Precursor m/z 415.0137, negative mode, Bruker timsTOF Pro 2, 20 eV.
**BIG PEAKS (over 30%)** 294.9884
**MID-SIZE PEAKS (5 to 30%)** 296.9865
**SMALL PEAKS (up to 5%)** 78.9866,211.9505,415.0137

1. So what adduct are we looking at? [M-H]-
2. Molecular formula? C16H18BrFN2O3S
3. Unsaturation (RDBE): 8
4. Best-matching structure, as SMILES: CC(CS(C)(=O)=O)N(C(=O)c1cc2c(F)cc(Br)cc2[nH]1)C1CC1
